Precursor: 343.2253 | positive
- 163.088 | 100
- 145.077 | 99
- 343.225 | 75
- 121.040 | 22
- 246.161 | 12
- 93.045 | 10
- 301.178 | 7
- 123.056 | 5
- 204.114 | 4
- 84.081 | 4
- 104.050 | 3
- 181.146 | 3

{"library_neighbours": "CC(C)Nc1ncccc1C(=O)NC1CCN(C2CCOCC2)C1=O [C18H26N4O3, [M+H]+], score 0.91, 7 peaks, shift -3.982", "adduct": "[M+H]+", "formula": "C18H26N6O", "rdbe": "9", "smiles": "C1(n2nc(C)nc2C)CCCN(C(=O)c2cccnc2NC(C)C)C1", "instrument": "Bruker timsTOF Pro 2", "collision_energy": "20/40/60 eV combined", "ccs": "183.4"}
